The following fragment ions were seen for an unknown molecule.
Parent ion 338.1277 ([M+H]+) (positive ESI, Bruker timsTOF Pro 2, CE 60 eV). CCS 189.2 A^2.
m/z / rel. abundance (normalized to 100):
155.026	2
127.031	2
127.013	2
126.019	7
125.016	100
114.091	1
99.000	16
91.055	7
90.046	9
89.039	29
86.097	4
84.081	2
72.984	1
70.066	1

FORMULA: C16H20ClN3O3
SMILES: COc1ccc(Cl)cc1Cc1noc(C2CN(C)CC(C)O2)n1
